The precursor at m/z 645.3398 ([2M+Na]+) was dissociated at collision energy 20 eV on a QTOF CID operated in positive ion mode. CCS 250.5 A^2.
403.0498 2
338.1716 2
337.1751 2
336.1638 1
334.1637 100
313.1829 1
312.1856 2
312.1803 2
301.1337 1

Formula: C17H21N5O
Fragments: 334.1637 C17H21N5NaO+
